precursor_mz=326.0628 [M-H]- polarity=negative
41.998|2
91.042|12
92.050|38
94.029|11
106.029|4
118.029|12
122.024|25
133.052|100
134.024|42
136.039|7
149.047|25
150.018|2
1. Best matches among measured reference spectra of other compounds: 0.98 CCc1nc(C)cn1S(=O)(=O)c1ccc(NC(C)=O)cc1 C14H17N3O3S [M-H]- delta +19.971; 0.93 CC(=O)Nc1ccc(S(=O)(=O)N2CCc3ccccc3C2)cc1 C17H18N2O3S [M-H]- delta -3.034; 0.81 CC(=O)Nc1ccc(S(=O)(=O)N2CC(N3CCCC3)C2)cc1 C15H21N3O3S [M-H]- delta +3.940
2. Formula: C13H17N3O3S2
3. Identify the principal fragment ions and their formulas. 133.052 C8H7NO-; 118.029 C7H4NO-; 92.050 C6H6N-; 91.042 C6H5N-
4. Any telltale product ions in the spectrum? 41.998 = cyanate
5. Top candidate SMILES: CCSC1=NCCN1S(=O)(=O)c1ccc(NC(C)=O)cc1
6. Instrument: Orbitrap ID-X
7. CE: NCE 60%
